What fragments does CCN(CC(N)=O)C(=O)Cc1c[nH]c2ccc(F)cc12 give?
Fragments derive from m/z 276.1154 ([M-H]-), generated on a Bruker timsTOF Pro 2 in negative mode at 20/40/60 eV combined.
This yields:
(276.115, 100) (174.036, 37) (146.041, 24) (126.034, 20) (233.111, 18) (101.072, 16) (134.041, 4) (259.088, 3) (148.057, 3) (127.051, 3)
Ion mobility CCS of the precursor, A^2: 169.5
